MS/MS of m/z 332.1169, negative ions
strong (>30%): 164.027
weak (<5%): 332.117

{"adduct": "[M-H]-", "candidate_formulas": "C17H20ClN3O2 (-0.7 ppm), C15H24FNO2S2 (+2.8 ppm), C11H22ClF2N3O4 (-7.5 ppm); 57 CHNOPSFCl formulas within 10 ppm", "formula": "C17H20ClN3O2", "groups": "amide; lactam; benzene ring; indole; aryl chloride", "smiles": "Cc1[nH]c2ccc(Cl)cc2c1C(=O)NC1CCC(=O)NC1(C)C", "instrument": "Bruker timsTOF Pro 2", "collision_energy": "40 eV", "ccs": "181.3"}
